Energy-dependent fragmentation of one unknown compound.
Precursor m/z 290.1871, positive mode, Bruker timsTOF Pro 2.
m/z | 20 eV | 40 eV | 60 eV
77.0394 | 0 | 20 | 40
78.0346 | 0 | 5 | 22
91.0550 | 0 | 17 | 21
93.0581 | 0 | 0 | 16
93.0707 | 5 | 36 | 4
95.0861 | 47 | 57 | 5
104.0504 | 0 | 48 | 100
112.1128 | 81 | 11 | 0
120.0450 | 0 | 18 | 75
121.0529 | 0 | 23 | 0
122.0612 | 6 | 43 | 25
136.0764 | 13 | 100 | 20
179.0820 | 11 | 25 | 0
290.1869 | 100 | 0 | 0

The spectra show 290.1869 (C16H24N3O2+) as the strongest signal at low energy, with 104.0504 (C7H6N+) taking its place at high energy.
1. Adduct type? [M+H]+
2. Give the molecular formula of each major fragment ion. 179.0820 C9H11N2O2+, 136.0764 C8H10NO+, 122.0612 C7H8NO+, 121.0529 C7H7NO+, 120.0450 C7H6NO+, 112.1128 C7H14N+, 104.0504 C7H6N+, 95.0861 C7H11+
3. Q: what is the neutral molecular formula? C16H23N3O2
4. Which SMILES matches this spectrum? COc1ncccc1CCNC(=O)N1CC(CC2CC2)C1
5. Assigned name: 3-(cyclopropylmethyl)-N-[2-(2-methoxypyridin-3-yl)ethyl]azetidine-1-carboxamide
